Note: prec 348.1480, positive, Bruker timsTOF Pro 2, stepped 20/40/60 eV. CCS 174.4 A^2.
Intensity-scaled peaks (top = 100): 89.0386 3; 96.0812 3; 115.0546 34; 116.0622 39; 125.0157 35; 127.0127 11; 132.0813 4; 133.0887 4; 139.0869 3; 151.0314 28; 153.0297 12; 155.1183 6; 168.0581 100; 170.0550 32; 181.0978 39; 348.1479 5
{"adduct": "[M+H]+", "neutral_mass": "347.1401", "precursor_ion": "C18H23ClN3O2+", "fragments": "181.0978 C9H13N2O2+; 168.0581 C9H11ClN+; 125.0157 C7H6Cl+; 116.0622 C9H8+; 115.0546 C9H7+", "diagnostic_ions": "125.0157 = chlorobenzyl", "formula": "C18H22ClN3O2", "rdbe": "9", "groups": "urea, benzene ring, aryl chloride", "smiles": "c1(CCCNC(=O)NC2CC2c2cccc(Cl)c2)c(C)noc1C", "name": "3-[2-(3-chlorophenyl)cyclopropyl]-1-[3-(3,5-dimethyl-1,2-oxazol-4-yl)propyl]urea"}
